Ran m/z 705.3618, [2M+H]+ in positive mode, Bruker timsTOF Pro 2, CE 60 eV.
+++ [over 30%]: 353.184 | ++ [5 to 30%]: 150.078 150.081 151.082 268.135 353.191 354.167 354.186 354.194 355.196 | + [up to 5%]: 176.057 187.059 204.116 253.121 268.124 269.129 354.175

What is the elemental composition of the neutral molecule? C17H20N8O. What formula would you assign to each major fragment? 353.184 C17H21N8O+; 150.081 C8H10N2O+; 150.078 C6H8N5+. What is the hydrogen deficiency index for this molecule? 12. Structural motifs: lactam, pyrazole. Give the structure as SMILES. Cc1nnc2ccc(NC3CC(=O)N(C4CC4)C3c3ccnn3C)nn12.
